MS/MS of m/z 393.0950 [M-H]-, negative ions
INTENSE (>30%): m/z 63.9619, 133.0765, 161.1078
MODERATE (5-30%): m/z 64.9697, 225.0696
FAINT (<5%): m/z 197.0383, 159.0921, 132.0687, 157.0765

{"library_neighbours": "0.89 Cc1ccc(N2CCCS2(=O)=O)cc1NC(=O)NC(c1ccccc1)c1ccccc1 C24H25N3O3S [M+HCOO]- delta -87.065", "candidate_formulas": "C18H22N2O4S2 (+0.4 ppm), C18H26Cl2FO2P (-2.2 ppm), C11H16F6N6OS (+3.1 ppm); 95 CHNOPSFCl formulas within 5 ppm", "formula": "C18H22N2O4S2", "groups": "aniline nitrogen, sulfonamide, benzene ring", "smiles": "Cc1ccc(N2CCCS2(=O)=O)cc1NS(=O)(=O)CCc1ccccc1", "instrument": "Orbitrap ID-X", "collision_energy": "NCE 60%"}
